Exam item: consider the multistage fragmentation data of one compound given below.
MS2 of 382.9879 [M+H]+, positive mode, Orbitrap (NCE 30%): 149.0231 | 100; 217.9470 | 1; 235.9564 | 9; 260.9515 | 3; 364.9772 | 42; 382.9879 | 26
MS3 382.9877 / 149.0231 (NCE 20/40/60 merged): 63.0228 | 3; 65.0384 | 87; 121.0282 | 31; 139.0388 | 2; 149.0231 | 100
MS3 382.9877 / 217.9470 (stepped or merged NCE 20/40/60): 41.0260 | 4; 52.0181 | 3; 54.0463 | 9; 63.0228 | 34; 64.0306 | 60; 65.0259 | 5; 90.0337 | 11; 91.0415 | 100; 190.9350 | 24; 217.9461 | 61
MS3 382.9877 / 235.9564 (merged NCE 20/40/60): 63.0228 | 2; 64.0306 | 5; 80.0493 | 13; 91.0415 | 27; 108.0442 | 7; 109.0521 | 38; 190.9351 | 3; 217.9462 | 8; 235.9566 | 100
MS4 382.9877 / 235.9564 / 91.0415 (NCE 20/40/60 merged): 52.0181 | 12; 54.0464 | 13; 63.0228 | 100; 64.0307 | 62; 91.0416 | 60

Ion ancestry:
C14H12IN2O3+, minus C6H7IN2 gives C8H5O3+
C14H12IN2O3+, minus C8H7NO3 gives C6H5IN+
Formula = C14H11IN2O3
Smiles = Cc1nc(NC(=O)c2ccc3c(c2)OCO3)ccc1I
